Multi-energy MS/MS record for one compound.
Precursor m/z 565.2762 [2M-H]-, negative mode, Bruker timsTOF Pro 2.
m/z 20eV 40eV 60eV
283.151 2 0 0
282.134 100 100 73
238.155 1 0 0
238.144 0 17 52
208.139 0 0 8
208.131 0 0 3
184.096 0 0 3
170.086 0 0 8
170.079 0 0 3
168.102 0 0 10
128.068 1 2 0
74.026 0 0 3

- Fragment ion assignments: 282.134 C14H20NO5-, 238.144 C13H20NO3-, 168.102 C9H14NO2-
- Molecular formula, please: C14H21NO5
- SMILES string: C1(COCC(=O)N2CC3COCCC3(C(=O)O)C2)CC1
